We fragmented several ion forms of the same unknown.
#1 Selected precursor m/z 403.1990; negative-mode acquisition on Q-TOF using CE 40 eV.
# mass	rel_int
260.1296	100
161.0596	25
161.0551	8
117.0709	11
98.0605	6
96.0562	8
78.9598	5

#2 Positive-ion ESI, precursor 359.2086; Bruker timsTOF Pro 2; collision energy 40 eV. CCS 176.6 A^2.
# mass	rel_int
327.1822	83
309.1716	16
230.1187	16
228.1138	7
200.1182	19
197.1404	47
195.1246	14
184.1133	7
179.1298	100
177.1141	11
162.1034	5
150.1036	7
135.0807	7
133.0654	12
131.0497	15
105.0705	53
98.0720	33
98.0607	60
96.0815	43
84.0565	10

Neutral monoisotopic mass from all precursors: 358.2008 from 403.1990 as [M+HCOO]-; 358.2013 from 359.2086 as [M+H]+.
Formula	C19H26N4O3
Fragments	from the [M+HCOO]- precursor, 260.1296 C15H18NO3-, 161.0596 C10H9O2-, 117.0709 C9H9-, 98.0605 C5H8NO-, 96.0562 C4H6N3-
Smiles	COCc1cccc(CC(=O)N2CCCC(O)(Cc3nncn3C)C2)c1
